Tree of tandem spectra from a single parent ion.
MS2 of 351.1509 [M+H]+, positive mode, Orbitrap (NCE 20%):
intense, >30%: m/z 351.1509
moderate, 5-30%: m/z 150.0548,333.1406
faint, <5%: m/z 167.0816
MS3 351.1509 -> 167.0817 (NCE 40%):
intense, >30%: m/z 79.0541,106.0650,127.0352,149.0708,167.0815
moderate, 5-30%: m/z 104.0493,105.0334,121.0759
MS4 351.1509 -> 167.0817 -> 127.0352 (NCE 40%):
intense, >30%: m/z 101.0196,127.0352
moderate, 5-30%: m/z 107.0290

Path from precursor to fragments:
C18H21F2N2O3+ -(C10H10F2O)-> C8H11N2O2+
Predicted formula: C18H20F2N2O3
Resolved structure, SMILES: CCc1cc(C(=O)NC(CC)C(O)c2c(F)cccc2F)cc(=O)[nH]1
